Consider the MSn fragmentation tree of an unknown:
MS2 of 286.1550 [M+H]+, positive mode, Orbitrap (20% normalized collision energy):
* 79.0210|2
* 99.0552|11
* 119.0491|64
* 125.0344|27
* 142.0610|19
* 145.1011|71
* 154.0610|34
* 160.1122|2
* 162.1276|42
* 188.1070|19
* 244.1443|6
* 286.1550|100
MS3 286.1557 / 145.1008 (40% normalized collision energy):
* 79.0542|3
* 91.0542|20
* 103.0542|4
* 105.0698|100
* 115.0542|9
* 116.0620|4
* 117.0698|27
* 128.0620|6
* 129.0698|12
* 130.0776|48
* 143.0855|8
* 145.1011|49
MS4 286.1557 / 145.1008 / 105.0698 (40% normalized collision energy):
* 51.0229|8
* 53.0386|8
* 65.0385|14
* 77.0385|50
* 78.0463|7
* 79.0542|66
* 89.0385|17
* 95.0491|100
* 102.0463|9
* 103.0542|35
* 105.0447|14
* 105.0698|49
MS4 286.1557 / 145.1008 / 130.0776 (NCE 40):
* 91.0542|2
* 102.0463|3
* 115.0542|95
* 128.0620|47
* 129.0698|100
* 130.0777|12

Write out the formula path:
C16H20N3O2+, minus C5H7N3O2 gives C11H13+, minus C3H4 gives C8H9+
C16H20N3O2+, minus C5H7N3O2 gives C11H13+, minus CH3 gives C10H10+
formula	C16H19N3O2
smiles	Cc1cc(NC(=O)N2CCC(c3ccccc3C)C2)no1
